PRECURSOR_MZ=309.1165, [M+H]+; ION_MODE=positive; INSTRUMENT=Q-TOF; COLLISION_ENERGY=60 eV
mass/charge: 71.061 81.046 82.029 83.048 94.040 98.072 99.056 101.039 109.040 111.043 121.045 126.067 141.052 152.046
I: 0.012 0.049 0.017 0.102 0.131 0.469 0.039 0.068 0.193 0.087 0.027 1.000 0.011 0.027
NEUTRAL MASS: 308.1085
PRECURSOR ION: C14H15F2N4O2+
FRAGMENTS: 126.067 C5H8N3O+, 98.072 C4H8N3+, 94.040 C4H4N3+
FORMULA: C14H14F2N4O2
RDBE: 9
GROUPS: urea; benzene ring; aryl fluoride
SMILES: Cn1ccnc(NC(=O)NCCc2cc(F)cc(F)c2)c1=O
